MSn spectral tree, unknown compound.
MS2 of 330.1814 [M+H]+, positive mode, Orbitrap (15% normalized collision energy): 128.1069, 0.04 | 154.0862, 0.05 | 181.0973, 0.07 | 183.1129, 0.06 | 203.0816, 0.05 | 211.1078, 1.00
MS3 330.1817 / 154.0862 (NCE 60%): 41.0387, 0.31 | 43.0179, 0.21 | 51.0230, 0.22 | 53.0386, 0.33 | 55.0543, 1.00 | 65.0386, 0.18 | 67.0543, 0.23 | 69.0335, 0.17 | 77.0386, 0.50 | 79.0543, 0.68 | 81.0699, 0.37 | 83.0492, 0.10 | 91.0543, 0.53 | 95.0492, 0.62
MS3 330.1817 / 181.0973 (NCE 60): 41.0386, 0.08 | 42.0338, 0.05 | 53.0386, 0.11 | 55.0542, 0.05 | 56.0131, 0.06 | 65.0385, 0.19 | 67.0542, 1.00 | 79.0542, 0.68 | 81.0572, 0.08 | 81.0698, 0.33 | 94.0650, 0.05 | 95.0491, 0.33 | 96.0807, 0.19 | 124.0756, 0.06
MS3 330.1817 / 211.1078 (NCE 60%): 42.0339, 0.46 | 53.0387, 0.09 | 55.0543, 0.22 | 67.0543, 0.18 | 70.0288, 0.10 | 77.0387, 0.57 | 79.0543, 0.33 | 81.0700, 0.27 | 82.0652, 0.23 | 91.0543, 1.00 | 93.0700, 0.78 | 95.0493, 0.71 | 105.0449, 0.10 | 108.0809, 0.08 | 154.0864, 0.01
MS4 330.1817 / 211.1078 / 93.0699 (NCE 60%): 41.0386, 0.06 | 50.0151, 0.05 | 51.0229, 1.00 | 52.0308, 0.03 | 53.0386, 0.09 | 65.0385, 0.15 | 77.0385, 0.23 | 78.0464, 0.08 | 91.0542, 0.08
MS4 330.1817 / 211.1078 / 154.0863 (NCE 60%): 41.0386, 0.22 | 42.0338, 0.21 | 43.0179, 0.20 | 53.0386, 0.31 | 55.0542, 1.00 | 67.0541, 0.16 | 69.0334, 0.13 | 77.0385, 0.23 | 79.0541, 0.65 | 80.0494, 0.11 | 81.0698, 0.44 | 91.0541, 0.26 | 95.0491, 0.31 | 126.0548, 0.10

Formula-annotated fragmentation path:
C18H24N3O3+, minus C10H12N2O gives C8H12NO2+
C18H24N3O3+, minus C9H11NO gives C9H13N2O2+
C18H24N3O3+, minus C8H9N gives C10H15N2O3+, minus C3H6N2O3 gives C7H9+
C18H24N3O3+, minus C8H9N gives C10H15N2O3+, minus C2H3NO gives C8H12NO2+
FORMULA	C18H23N3O3
SMILES	O=C(NCC(=O)N1CCc2ccccc21)N1CCC2(CCO2)CC1
